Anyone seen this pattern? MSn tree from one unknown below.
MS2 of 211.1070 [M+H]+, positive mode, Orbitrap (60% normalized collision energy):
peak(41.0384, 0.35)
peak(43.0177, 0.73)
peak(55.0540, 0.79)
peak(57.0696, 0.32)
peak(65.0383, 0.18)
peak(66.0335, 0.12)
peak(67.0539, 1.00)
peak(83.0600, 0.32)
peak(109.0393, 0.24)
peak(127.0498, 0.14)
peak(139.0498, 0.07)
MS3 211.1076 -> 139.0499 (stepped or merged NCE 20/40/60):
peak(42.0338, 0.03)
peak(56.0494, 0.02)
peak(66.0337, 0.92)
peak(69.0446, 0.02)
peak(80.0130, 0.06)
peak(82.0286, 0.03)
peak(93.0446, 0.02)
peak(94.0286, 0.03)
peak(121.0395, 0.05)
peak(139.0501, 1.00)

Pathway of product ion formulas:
C10H15N2O3+ -(C4H8O)-> C6H7N2O2+
{"formula": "C10H14N2O3", "smiles": "Cc1nn(C2CCOCC2)cc1C(=O)O"}
